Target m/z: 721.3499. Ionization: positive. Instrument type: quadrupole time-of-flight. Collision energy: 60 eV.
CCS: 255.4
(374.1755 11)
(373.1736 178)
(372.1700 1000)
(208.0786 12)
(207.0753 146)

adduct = [2M+Na]+
neutral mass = 349.1802
formula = C18H24FN3O3
